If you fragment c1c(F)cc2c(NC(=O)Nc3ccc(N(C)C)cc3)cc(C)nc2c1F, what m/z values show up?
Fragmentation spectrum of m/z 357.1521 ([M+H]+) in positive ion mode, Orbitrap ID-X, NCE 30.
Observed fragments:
mz|height
221.052|0.08
195.073|1.00
